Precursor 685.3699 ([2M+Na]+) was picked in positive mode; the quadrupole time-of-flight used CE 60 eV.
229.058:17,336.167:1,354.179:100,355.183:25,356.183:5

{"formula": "C18H25N3O3", "precursor_ion": "C36H50N6NaO6+", "fragments": "354.179 C18H25N3NaO3+; 229.058 C10H10N2NaO3+", "rdbe": "8", "smiles": "COc1ccncc1NC(=O)C1CC(=O)N(C2CCC(C)CC2)C1"}
